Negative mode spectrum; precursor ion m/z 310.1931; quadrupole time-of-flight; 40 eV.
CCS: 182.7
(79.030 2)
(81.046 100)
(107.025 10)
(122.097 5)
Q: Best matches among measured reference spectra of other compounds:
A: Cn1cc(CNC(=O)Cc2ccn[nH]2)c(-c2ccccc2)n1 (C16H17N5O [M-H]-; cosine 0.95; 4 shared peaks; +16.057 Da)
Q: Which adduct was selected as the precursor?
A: [M-H]-
Q: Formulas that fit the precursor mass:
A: C11H27ClFN7 (+1.0 ppm), C19H25N3O (+2.0 ppm), C9H23F2N9O (+3.3 ppm); 16 CHNOPSFCl formulas within 10 ppm
Q: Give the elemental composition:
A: C19H25N3O
Q: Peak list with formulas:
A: 122.097 C8H12N-; 107.025 C5H3N2O-; 81.046 C4H5N2-
Q: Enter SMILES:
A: O=C(Cc1ccn[nH]1)NC(CC1CCCCC1)c1ccccc1
